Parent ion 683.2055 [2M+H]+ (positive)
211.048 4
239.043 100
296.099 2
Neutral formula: C15H14F3N3O3
MS2 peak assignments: 239.043 C11H6F3N2O+, 211.048 C10H6F3N2+
Molecular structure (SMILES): CC(C)(NC(=O)c1cccc(-n2nccc2C(F)(F)F)c1)C(=O)O
Which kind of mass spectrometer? Bruker timsTOF Pro 2
Collision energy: 60 eV
Collision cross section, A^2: 241.3
